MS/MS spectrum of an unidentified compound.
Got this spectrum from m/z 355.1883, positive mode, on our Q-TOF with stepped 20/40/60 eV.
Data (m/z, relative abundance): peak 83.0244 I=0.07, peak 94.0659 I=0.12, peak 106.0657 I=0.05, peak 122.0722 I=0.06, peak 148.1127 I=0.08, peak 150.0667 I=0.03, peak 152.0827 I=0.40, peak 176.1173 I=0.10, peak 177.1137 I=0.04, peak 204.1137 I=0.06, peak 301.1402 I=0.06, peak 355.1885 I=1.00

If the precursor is [M+H]+, then M = 355.1883 - 1.0073 = 354.1810 Da.
52 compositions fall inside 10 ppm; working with C18H22N6O2 (+1.7 ppm; RDBE 11).
Formulas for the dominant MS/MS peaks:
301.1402 C14H17N6O2+, loss of C4H6
204.1137 C11H14N3O+, loss of C7H9N3O
176.1173 C10H14N3+, loss of C8H9N3O2
152.0827 C7H10N3O+, loss of C11H13N3O
122.0722 C6H8N3+, loss of C12H15N3O2
94.0659 C6H8N+, loss of C12H15N5O2
83.0244 C3H3N2O+, loss of C15H20N4O
Suggested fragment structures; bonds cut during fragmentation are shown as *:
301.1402 *n1nnc2c1CC(c1nc(-c3coc(CCC)n3)no1)CC2
176.1173 *C1CCc2nnn(C3CCC3)c2C1
Candidate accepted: C1(c2nc(-c3coc(CCC)n3)no2)CCc2nnn(C3CCC3)c2C1, C18H22N6O2.
Stereochemistry: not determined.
